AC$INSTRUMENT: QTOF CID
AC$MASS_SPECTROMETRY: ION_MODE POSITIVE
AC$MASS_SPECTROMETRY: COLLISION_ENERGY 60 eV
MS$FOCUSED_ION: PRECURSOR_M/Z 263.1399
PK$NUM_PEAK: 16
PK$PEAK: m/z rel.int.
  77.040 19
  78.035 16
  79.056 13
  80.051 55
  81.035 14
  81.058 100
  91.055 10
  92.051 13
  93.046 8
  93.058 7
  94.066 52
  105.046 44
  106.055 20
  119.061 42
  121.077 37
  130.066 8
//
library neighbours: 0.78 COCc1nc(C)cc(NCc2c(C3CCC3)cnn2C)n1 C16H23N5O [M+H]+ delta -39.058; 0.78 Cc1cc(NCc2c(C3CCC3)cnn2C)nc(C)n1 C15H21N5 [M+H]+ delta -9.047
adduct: [M+H]+
formula: C14H18N2O3
precursor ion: C14H19N2O3+
fragments: 94.066 C6H8N+; 81.058 C5H7N+; 80.051 C5H6N+
groups: carboxylic acid; pyridine; piperidine
smiles: O=C(O)c1cccc(N2CCCC3(CCOC3)C2)n1
